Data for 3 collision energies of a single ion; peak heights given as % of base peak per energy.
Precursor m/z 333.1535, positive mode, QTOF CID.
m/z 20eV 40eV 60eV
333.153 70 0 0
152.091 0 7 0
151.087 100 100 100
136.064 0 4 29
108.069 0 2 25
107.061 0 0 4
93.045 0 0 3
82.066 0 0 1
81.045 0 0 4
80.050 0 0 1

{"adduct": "[M+H]+", "formula": "C14H19F3N4O2", "smiles": "O=C(N)C1CN(C(=O)c2cc(C(C)C)n(C)n2)CC1C(F)(F)F"}
